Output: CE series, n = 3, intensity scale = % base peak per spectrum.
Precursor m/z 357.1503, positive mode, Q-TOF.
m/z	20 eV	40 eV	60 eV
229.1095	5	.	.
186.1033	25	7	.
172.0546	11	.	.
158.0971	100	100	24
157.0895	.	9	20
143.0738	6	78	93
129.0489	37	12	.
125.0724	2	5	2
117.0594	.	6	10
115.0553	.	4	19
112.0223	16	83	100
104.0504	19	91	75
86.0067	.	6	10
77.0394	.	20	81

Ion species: [M+H]+. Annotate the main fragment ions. 186.1033 C11H12N3+; 172.0546 C6H10N3OS+; 129.0489 C5H9N2S+; 112.0223 C5H6NS+; 86.0067 C3H4NS+; 77.0394 C6H5+. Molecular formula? C17H20N6OS. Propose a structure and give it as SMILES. CC(NC(=O)NC(C)(C)c1cn(-c2ccccc2)nn1)c1nccs1. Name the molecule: 3-[2-(1-phenyl-1H-1,2,3-triazol-4-yl)propan-2-yl]-1-[1-(1,3-thiazol-2-yl)ethyl]urea.
